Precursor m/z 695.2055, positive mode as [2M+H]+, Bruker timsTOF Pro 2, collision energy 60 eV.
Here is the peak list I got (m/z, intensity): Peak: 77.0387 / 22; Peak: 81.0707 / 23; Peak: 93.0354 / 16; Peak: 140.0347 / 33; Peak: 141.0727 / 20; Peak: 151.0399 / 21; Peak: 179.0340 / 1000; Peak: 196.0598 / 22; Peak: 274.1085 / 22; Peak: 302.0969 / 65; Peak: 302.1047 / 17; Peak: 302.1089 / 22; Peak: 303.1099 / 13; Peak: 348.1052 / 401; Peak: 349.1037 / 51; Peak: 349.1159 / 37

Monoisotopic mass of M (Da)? 347.0981. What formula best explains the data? C15H16F3NO5. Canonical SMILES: CC1CN(C(=O)c2cccc(OCC(=O)O)c2)CC(C(F)(F)F)O1. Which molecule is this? 2-{3-[2-methyl-6-(trifluoromethyl)morpholine-4-carbonyl]phenoxy}acetic acid.
